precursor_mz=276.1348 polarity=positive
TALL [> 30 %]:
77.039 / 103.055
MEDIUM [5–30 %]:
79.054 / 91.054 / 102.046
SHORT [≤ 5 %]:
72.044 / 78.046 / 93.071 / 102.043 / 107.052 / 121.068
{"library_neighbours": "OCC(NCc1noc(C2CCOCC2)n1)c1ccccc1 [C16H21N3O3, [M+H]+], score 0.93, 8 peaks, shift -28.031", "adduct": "[M+H]+", "formula": "C14H17N3O3", "precursor_ion": "C14H18N3O3+", "diagnostic_ions": "91.054 = benzyl/tropylium; 77.039 = phenyl", "smiles": "Cc1noc(C)c1NC(=O)NC(CO)c1ccccc1", "instrument": "Bruker timsTOF Pro 2", "collision_energy": "60 eV", "ccs": "162.3"}
